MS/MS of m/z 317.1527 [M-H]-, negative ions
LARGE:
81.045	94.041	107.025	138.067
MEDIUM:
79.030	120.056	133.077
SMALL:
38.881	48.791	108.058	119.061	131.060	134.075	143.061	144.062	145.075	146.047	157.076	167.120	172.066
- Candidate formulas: C16H27ClO4 (+0.6 ppm), C15H19FN6O (-1.4 ppm), C17H22F4O (-2.2 ppm), C14H26N2O4S (-4.2 ppm), C15H24F2N2OS (+7.0 ppm); 34 CHNOPSFCl formulas within 10 ppm
- Deduce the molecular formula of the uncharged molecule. C15H19FN6O
- Which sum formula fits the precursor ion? C15H18FN6O-
- Formula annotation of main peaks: 138.067 C6H8N3O-, 133.077 C8H9N2-, 131.060 C8H7N2-, 120.056 C6H6N3-, 107.025 C5H3N2O-, 94.041 C4H4N3-, 81.045 C4H5N2-, 79.030 C4H3N2-
- Candidate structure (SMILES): CN(CC1CC(F)CN1c1cccnn1)C(=O)Cc1ccn[nH]1
- MS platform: Bruker timsTOF Pro 2
- Collision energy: 40 eV
- CCS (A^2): 179.4
